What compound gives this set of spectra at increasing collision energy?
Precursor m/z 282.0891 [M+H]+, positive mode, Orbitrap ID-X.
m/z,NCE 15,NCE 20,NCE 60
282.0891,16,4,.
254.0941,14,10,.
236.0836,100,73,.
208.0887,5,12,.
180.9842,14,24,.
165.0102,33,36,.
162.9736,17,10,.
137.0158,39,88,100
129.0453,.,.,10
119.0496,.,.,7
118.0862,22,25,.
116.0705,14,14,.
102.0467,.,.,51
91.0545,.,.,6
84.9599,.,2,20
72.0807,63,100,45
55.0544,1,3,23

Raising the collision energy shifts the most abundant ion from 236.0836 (C13H15ClNO+) to 137.0158 (C8H6Cl+).
Annotate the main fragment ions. 254.0941 C13H17ClNO2+; 236.0836 C13H15ClNO+; 208.0887 C12H15ClN+; 165.0102 C9H6ClO+; 137.0158 C8H6Cl+; 118.0862 C5H12NO2+; 116.0705 C5H10NO2+; 102.0467 C8H6+
Neutral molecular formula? C14H16ClNO3
Identify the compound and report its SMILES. C(C)(C)C(NC(=O)C1Cc2ccc(Cl)cc21)C(=O)O
